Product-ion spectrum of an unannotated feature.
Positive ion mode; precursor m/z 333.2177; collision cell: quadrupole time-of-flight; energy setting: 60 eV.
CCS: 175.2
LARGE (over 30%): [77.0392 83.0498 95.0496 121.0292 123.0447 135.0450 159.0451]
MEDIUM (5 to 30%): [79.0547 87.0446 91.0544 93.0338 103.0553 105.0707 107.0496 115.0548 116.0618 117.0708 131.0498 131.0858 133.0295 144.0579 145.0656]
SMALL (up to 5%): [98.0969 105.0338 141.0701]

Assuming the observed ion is [M+H]+, M is 333.2177 - 1.0073 = 332.2104 Da.
With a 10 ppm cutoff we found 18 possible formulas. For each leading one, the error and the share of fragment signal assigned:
C12H28N8OS -0.8 ppm, 79%
C19H28N2O3 +1.3 ppm, 100%
C14H29ClN6O +3.9 ppm, 63%
C12H25FN8O2 +5.9 ppm, 63%
C15H24N8O +9.4 ppm, 67%
best_formula=C19H28N2O3 ppm_error=+1.3 rdbe=7
Here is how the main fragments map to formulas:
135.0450 C8H7O2+, loss of C11H22N2O
123.0447 C7H7O2+, loss of C12H22N2O
121.0292 C7H5O2+, loss of C12H24N2O
95.0496 C6H7O+, loss of C13H22N2O2
83.0498 C5H7O+, loss of C14H22N2O2
Candidate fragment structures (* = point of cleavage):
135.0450 *COc1ccccc1C(*)=O
123.0447 *Oc1ccccc1C(*)=O
121.0292 *Oc1ccccc1C(*)=O
95.0496 *Oc1ccccc1*
Taken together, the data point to methyl[(1-{2-[(oxolan-2-yl)methoxy]benzoyl}piperidin-3-yl)methyl]amine (C19H28N2O3; CNCC1CCCN(C(=O)c2ccccc2OCC2CCCO2)C1).
